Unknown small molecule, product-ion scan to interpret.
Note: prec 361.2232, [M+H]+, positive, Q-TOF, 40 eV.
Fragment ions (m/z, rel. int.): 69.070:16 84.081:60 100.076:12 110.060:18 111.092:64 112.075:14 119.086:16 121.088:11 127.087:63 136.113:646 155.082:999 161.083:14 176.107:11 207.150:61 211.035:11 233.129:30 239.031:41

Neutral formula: C19H28N4O3. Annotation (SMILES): C1(=O)NCCCCC1NC(=O)N(C)CC(=O)Nc1c(C)cc(C)cc1C. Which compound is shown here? 2-{methyl[(2-oxoazepan-3-yl)carbamoyl]amino}-N-(2,4,6-trimethylphenyl)acetamide.
